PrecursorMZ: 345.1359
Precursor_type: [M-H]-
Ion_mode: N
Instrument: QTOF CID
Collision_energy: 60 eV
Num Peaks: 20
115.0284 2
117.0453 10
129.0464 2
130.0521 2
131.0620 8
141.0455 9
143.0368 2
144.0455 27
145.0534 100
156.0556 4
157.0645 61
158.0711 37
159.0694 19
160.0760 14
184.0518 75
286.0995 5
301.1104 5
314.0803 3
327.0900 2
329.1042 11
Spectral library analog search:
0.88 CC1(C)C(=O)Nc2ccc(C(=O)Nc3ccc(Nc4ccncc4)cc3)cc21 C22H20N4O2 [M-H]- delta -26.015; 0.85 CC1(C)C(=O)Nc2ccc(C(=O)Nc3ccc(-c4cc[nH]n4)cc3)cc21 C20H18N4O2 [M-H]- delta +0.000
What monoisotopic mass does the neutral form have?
346.1430
Possible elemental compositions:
C20H18N4O2 (+0.6 ppm), C13H24F2O8 (-2.2 ppm), C19H23ClN2O2 (-4.7 ppm), C20H23FO2S (+8.4 ppm), C15H16F2N8 (-9.9 ppm); 72 CHNOPSFCl formulas within 10 ppm
Anyone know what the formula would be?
C20H18N4O2
Predicted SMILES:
CC1(C)C(=O)Nc2ccc(C(=O)Nc3ccc(-c4c[nH]cn4)cc3)cc21
Name:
N-[4-(1H-imidazol-4-yl)phenyl]-3,3-dimethyl-2-oxo-2,3-dihydro-1H-indole-5-carboxamide
